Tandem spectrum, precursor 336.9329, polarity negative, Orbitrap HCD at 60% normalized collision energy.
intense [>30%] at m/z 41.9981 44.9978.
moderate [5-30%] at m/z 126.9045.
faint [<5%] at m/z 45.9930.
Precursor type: [M+HCOO]-
Proposed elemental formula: C7H5IN2O3
Indicative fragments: 126.9045 = iodide, 41.9981 = cyanate
Likely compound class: Benzene and substituted derivatives / Benzoic acids and derivatives
What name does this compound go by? 4-Iodo-3-nitrobenzamide
What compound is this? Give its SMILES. O=C(N)c1ccc(I)c([N+](=O)[O-])c1
